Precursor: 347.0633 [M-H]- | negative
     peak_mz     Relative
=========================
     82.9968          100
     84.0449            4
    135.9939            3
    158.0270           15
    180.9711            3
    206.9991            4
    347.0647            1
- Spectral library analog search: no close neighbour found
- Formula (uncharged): C17H17ClN2O2S
- Structure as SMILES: O=C(CN1CCCC1=O)NC(c1ccc(Cl)cc1)c1cccs1
- Which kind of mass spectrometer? Bruker timsTOF Pro 2
- CE: 40 eV
- CCS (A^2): 183.9
